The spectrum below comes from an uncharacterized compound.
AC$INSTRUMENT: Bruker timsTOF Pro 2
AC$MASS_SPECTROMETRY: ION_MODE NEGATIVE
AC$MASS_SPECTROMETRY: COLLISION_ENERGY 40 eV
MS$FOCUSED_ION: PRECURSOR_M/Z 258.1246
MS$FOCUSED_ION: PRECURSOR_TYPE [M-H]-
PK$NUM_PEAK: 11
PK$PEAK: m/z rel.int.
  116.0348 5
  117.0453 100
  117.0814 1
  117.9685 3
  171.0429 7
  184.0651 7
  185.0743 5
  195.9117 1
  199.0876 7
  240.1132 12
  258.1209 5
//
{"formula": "C14H17N3O2", "smiles": "CC1C(O)CCCN1C(=O)c1cc2cccnc2[nH]1", "name": "2-methyl-1-{1H-pyrrolo[2,3-b]pyridine-2-carbonyl}piperidin-3-ol"}
